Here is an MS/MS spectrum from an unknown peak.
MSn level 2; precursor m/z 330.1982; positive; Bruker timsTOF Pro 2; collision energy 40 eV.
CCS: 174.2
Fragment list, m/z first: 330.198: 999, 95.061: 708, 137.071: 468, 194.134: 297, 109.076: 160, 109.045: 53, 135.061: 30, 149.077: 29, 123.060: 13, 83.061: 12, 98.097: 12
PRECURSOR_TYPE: [M+H]+. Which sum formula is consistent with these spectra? C19H24FN3O. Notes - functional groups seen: amide, benzene ring, imidazole, aryl fluoride. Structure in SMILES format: c1cc(F)ccc1C1CCCN(C(=O)CCc2cncn2C)CC1. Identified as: 1-[4-(4-fluorophenyl)azepan-1-yl]-3-(1-methyl-1H-imidazol-5-yl)propan-1-one.
